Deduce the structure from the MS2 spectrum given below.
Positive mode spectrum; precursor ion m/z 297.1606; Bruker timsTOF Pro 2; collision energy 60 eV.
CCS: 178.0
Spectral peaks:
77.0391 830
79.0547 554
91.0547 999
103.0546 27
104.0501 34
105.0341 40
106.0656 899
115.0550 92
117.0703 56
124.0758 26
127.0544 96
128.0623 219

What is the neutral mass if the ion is [M+H]+? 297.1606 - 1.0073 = 296.1533 Da.
formula_candidates=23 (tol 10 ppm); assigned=C18H20N2O2; error=+2.9 ppm; rdbe=10
MS2 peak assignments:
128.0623 C10H8+, loss of C8H13N2O2
106.0656 C7H8N+, loss of C11H13NO2
91.0547 C7H7+, loss of C11H14N2O2; benzyl/tropylium
79.0547 C6H7+, loss of C12H14N2O2
77.0391 C6H5+, loss of C12H16N2O2; phenyl
Solution: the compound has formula C18H20N2O2 and SMILES C1(c2ccccc2)OCCC1NC(=O)c1cc(C)c(C)cn1.
